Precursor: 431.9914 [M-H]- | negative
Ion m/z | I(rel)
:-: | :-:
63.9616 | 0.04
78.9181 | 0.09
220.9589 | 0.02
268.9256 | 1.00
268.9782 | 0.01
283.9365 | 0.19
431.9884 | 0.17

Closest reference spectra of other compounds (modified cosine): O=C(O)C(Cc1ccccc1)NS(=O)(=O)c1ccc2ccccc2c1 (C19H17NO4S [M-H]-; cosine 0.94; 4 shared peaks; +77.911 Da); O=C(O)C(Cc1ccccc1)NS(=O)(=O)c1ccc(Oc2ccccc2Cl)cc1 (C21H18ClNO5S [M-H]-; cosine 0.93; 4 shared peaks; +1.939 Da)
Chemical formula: C19H16BrNO4S
List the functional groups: carboxylic acid, sulfonamide, benzene ring, aryl bromide
Connectivity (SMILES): O=C(O)C(Cc1ccccc1)NS(=O)(=O)c1ccc(Br)c2ccccc12
Common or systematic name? N-[(4-bromo-1-naphthyl)sulfonyl]phenylalanine
MS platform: Orbitrap ID-X
CE: NCE 20%
